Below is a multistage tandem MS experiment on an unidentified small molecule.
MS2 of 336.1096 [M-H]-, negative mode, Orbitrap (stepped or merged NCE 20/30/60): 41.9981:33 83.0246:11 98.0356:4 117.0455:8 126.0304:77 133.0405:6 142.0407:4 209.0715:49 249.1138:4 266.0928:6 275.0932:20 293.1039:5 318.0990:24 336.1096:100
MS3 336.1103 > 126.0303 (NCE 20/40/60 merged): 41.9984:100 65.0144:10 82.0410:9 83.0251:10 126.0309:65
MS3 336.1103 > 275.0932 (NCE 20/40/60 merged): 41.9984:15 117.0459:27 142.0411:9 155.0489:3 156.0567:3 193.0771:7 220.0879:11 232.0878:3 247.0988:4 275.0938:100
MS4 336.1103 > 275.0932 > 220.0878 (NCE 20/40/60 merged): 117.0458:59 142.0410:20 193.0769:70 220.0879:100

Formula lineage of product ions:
C17H14N5O3- -(C13H10N2O)-> C4H4N3O2-
C17H14N5O3- -(CH3NO2)-> C16H11N4O- -(C2HNO)-> C14H10N3-
FORMULA: C17H15N5O3
SMILES: Nc1c(C(=O)Nc2ccccc2Nc2ccccc2)[nH]c(=O)[nH]c1=O
